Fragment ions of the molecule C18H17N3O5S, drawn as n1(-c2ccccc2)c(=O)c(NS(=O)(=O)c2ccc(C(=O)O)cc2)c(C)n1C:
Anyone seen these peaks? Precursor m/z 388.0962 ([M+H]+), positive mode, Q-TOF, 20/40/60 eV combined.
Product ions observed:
83.060	43 = C4H7N2+
84.068	25 = C4H8N2+
202.098	14 = C11H12N3O+
203.106	100
388.097	27 = C18H18N3O5S+
Collision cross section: 188.1
